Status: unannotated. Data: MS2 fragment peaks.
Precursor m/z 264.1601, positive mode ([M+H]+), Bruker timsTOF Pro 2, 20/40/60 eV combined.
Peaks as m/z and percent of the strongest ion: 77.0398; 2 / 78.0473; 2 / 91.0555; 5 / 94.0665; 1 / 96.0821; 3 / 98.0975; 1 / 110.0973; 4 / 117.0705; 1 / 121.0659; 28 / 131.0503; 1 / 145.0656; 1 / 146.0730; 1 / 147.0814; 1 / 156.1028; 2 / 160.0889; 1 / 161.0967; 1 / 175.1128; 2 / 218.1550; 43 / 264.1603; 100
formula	C15H21NO3
groups	carboxylic acid; methoxy; tertiary amine; benzene ring; piperidine
smiles	COc1ccc(CC2CCN(CC(=O)O)CC2)cc1
name	2-{4-[(4-methoxyphenyl)methyl]piperidin-1-yl}acetic acid
